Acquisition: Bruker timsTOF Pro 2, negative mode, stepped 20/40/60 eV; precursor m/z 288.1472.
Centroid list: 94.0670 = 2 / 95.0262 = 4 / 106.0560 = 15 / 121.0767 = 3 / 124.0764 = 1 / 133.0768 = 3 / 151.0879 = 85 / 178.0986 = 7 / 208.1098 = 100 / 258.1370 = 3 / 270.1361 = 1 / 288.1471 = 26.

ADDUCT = [M-H]-
FORMULA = C14H19N5O2
SMILES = CN(Cc1cc[nH]n1)C(=O)C1CCCOC1c1cn[nH]c1
